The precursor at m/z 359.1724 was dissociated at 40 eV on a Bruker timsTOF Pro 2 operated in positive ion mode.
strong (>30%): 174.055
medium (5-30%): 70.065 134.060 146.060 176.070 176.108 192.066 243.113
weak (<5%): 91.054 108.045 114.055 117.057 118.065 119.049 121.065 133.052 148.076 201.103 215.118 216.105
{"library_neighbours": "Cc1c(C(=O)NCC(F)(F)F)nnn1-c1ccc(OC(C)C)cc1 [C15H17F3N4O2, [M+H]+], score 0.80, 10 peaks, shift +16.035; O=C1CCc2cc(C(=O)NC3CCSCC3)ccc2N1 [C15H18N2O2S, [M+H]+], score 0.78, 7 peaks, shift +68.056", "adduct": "[M+H]+", "formula": "C18H22N4O4", "fragments": "114.055 C5H8NO2+, 108.045 C6H6NO+, 70.065 C4H8N+", "groups": "carboxylic acid; amide; benzene ring; pyrrolidine", "smiles": "Cc1c(C(=O)N2CCCC2C(=O)O)nnn1-c1ccc(OC(C)C)cc1"}
